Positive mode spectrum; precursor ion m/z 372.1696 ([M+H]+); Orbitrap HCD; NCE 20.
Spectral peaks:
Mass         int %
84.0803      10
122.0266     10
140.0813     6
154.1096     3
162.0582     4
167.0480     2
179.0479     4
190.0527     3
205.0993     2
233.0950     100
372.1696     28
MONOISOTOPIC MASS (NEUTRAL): 371.1627. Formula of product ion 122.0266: C3H8NO2S+. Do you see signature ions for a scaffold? 84.0803 = tetrahydropyridinium (piperidine type). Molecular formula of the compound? C15H25N5O4S. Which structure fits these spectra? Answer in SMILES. CN(C)c1nccnc1OC1CCCN(C(=O)CN(C)S(C)(=O)=O)C1.
